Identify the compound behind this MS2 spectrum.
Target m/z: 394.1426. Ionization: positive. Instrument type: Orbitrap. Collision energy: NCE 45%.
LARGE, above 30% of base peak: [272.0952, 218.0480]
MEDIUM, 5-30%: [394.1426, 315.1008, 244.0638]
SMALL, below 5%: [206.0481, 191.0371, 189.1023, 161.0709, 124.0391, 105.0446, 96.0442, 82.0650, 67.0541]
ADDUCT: [M+H]+
PRECURSOR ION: C21H21ClN5O+
FORMULA: C21H20ClN5O
SMILES: n1nc(-c2ccccc2Cl)ccc1N1CCC(NC(=O)c2ccccn2)CC1
